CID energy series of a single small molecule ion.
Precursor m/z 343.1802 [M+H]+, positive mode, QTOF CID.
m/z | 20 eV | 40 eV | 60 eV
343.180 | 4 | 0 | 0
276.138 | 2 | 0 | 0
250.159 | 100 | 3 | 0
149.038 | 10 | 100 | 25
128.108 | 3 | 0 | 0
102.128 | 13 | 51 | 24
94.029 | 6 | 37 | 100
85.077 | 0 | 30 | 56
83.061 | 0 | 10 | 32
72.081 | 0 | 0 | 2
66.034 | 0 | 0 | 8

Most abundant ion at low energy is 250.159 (C10H24N3O2S+); at high energy it is 94.029 (C5H4NO+).
Formula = C15H26N4O3S
Smiles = CCCN(CCC)S(=O)(=O)N1CCN(C(=O)c2ccc[nH]2)CC1
